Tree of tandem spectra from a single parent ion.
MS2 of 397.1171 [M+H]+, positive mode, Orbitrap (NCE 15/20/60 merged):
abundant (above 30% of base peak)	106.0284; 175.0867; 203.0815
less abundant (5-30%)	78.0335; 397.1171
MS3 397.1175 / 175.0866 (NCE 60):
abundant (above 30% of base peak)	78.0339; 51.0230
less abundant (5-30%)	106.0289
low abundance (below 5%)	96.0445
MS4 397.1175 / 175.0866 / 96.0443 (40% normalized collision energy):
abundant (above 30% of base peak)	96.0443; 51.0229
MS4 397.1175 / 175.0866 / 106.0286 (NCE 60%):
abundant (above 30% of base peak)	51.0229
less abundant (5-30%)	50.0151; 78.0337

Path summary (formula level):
C19H18ClN6O2+, minus C9H7ClN4O gives C10H11N2O+, minus C5H5N gives C5H6NO+
C19H18ClN6O2+, minus C9H7ClN4O gives C10H11N2O+, minus C4H7N gives C6H4NO+
Candidate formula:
C19H17ClN6O2
Deduced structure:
O=C(Nc1ccn(-c2ncccc2Cl)n1)C1CCCN1C(=O)c1ccncc1
